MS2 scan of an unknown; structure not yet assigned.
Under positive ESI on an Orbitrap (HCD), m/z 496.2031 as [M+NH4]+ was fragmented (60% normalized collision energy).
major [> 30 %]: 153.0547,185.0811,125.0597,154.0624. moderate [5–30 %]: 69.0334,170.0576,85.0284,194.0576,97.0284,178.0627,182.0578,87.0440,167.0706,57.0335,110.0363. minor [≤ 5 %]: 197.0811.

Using [M+NH4]+, the arithmetic 496.2031 - 18.0338 gives 478.1693 Da for M.
For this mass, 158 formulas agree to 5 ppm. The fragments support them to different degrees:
C16H27ClN8O7 +0.3 ppm, 100%
C21H34O8S2 -0.5 ppm, 100%
C15H27N8O8P +0.7 ppm, 100%
C23H33Cl2FO5 +0.8 ppm, 100%
C20H30O13 +1.3 ppm, 100%
Tied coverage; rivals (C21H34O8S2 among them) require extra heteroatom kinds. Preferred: C20H30O13, +1.3 ppm, RDBE 6.
Annotated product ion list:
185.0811 C9H13O4+, loss of C11H21NO9
154.0624 C8H10O3+, loss of C12H24NO10
153.0547 C8H9O3+, loss of C12H25NO10
125.0597 C7H9O2+, loss of C13H25NO11
69.0334 C4H5O+, loss of C16H29NO12
Assign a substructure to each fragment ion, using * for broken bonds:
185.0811 *Oc1cc(OC)c(OC)c(OC)c1
Identify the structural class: Organic oxygen compounds > Organooxygen compounds > Carbohydrates and carbohydrate conjugates
The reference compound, COc1cc(OC2OC(COC3OCC(O)C(O)C3O)C(O)C(O)C2O)cc(OC)c1OC, has the formula C20H30O13.
Stereochemistry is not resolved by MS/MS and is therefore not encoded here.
